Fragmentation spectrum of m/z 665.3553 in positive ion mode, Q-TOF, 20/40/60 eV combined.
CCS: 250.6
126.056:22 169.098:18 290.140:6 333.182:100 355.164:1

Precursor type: [2M+H]+. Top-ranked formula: C18H24N2O4. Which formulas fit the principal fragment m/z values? 333.182 C18H25N2O4+; 290.140 C16H20NO4+; 169.098 C8H13N2O2+; 126.056 C6H8NO2+. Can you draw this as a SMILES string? CC1(C)Cc2cccc(OCCNC(=O)C3CC(=O)N(C)C3)c2O1.
